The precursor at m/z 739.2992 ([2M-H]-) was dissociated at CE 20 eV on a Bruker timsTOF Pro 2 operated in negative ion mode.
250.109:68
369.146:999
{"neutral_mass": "370.1529", "formula": "C20H22N2O5", "rdbe": "11", "groups": "carboxylic acid; amide; methoxy; benzene ring; pyridine", "smiles": "COc1cc2c(cc1OC)C(CC(=O)O)N(C(=O)Cc1cccnc1)CC2"}
